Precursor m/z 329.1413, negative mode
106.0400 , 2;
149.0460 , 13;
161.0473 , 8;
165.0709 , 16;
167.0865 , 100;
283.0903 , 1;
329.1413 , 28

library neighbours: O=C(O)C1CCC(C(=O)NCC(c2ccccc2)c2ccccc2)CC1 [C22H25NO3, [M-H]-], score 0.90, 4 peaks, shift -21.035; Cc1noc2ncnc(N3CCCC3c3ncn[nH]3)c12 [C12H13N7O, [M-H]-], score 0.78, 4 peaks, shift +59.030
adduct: [M-H]-
formula: C20H18N4O
smiles: Cc1noc2ncnc(NCC(c3ccccc3)c3ccccc3)c12
name: N-(2,2-diphenylethyl)-3-methyl-[1,2]oxazolo[5,4-d]pyrimidin-4-amine
instrument: Bruker timsTOF Pro 2
collision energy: stepped 20/40/60 eV
ccs: 201.6
